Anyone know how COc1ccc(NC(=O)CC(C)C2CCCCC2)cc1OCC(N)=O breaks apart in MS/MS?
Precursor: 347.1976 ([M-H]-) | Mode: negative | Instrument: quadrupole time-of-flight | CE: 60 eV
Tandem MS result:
strong (>30%): 121.0169 122.0250 149.0122
medium (5-30%): 94.0302 246.1493 274.1446
weak (<5%): 93.0216 105.0221
Ion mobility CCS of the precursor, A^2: 192.5
